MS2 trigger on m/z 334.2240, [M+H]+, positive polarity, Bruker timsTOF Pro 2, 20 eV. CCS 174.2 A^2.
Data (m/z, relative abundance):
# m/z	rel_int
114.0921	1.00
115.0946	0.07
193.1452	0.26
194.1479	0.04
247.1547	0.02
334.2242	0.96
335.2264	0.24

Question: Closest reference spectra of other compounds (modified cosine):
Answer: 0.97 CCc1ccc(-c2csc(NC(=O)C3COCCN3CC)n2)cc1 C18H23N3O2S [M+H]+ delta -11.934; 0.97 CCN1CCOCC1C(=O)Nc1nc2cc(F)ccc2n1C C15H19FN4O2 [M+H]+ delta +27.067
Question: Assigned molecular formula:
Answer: C17H27N5O2
Question: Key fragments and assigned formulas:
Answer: 193.1452 C10H17N4+, 114.0921 C6H12NO+
Question: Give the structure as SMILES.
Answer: Cc1ccc(NC2CCN(C(=O)C(C)N3CCOCC3)CC2)nn1
